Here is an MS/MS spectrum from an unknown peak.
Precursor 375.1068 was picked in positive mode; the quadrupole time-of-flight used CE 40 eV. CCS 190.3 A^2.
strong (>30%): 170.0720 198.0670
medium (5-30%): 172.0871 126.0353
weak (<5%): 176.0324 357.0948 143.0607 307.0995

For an [M+H]+ ion, the uncharged species has mass 375.1068 - 1.0073 = 374.0995 Da.
Elemental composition C18H13F3N4O2 (+1.2 ppm, RDBE 13), picked from 144 formulas within 10 ppm.
Assigned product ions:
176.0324 C7H5F3NO+, loss of C11H9N3O
172.0871 C10H10N3+, loss of C8H4F3NO2
126.0353 C6H5FNO+, loss of C12H9F2N3O
Structural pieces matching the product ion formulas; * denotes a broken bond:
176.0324 *Nc1ccc(OC(F)F)c(F)c1
172.0871 *c1cccc(Nc2ncccn2)c1
126.0353 *Nc1ccc(O*)c(F)c1
The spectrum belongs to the C18H13F3N4O2 compound O=C(Nc1ccc(OC(F)F)c(F)c1)c1cccc(Nc2ncccn2)c1.
